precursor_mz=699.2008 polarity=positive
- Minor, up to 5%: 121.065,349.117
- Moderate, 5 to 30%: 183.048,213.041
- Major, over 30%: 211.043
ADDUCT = [2M+H]+
NEUTRAL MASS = 349.0959
FORMULA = C15H18F3NO3S
GROUPS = amide, sulfone, benzene ring, trifluoromethyl
SMILES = Cc1cc(S(C)(=O)=O)cc(C(=O)N(CC(F)(F)F)C2CC2)c1C
NAME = N-cyclopropyl-5-methanesulfonyl-2,3-dimethyl-N-(2,2,2-trifluoroethyl)benzamide
INSTRUMENT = Bruker timsTOF Pro 2
COLLISION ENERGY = 60 eV
CCS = 235.0
